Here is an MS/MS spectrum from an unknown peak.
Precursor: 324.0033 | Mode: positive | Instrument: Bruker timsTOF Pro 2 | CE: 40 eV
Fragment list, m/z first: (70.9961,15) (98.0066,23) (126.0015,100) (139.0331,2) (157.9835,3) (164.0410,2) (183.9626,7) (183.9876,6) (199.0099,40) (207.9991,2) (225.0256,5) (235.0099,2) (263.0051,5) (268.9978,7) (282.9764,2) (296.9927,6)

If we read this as [M+H]+, the neutral should be 324.0033 - 1.0073 = 322.9960 Da.
Against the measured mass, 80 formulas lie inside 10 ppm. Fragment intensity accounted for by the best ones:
C8H7F2N5O3S2 +0.6 ppm, 100%
C13H10ClN3OS2 +2.0 ppm, 100%
C12H10N3O2PS2 +2.5 ppm, 100%
While C13H10ClN3OS2 and C8H7F2N5O3S2 explain an equal share of the peaks, the assignment goes to C13H10ClN3OS2 (+2.0 ppm, RDBE 10).
Fragment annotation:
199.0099 C8H8ClN2S+, loss of C5H3NOS
126.0015 C5H4NOS+, loss of C8H7ClN2S
98.0066 C4H4NS+, loss of C9H7ClN2OS
Explained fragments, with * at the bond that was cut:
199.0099 *N(C)c1nc2cc(Cl)ccc2s1
126.0015 *C(=O)c1scnc1C
98.0066 *c1scnc1C
What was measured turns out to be Cc1ncsc1C(=O)N(C)c1nc2cc(Cl)ccc2s1, i.e. C13H10ClN3OS2.
